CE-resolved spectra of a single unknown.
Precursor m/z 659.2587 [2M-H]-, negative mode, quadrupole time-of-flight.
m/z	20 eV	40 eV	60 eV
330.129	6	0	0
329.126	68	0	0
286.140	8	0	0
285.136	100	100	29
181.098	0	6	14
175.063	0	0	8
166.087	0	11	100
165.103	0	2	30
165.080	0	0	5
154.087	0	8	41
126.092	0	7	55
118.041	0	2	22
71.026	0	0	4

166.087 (C9H12NO2-) becomes the base peak at high energy, while 285.136 (C15H17N4O2-) holds that role at low energy.
Question: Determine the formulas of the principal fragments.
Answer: 329.126 C16H17N4O4-, 285.136 C15H17N4O2-, 166.087 C9H12NO2-, 154.087 C8H12NO2-, 126.092 C7H12NO-, 118.041 C6H4N3-
Question: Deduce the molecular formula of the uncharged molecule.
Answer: C16H18N4O4
Question: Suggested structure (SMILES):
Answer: O=C(O)C(C(=O)NCc1nc(-c2ccncc2)no1)C1CCCC1
Question: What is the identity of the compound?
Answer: 2-cyclopentyl-2-({[3-(pyridin-4-yl)-1,2,4-oxadiazol-5-yl]methyl}carbamoyl)acetic acid
